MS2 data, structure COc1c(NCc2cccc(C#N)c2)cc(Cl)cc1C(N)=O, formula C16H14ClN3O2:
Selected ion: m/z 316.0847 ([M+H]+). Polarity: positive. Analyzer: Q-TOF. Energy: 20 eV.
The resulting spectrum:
+++ (> 30 %): 299.059 [C16H12ClN2O2+]	116.050 [C8H6N+]
++ (5–30 %): 200.036 [C8H9ClN2O2+]	284.036 [C15H9ClN2O2+]	184.017 [C8H7ClNO2+]	183.009 [C8H6ClNO2+]	256.041 [C14H9ClN2O+]
+ (≤ 5 %): 155.014	157.030	273.079 [C15H14ClN2O+]	316.085 [C16H15ClN3O2+]	182.002 [C8H5ClNO2+]	249.066 [C15H9N2O2+]	301.062 [C15H12ClN3O2+]
